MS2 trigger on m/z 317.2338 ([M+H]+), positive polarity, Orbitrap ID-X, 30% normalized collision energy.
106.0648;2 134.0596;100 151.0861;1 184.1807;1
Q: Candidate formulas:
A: C18H28N4O (+0.7 ppm), C15H29FN4O2 (-2.9 ppm), C16H33N2O2P (-4.6 ppm), C13H28F4N4 (+4.8 ppm), C17H32O5 (+4.9 ppm); 7 CHNOPSFCl formulas within 5 ppm
Q: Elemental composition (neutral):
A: C18H28N4O
Q: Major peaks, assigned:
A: 134.0596 C8H8NO+
Q: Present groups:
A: amide, tertiary amine, pyridine, piperazine, pyrrolidine
Q: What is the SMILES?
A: CCN1CCN(C2CCN(C(=O)CCc3ccccn3)C2)CC1
